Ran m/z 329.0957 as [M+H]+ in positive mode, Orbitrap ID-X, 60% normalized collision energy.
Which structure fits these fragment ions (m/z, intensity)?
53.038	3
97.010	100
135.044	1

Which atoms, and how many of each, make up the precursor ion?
C17H17N2O3S+
Which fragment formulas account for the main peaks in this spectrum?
97.010 C5H5S+
The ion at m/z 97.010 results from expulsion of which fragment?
C12H12N2O3
Deduce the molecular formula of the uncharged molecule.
C17H16N2O3S
Deduced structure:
C(=O)(Cc1cc(-c2ccc(OC)cc2)on1)NCc1cccs1
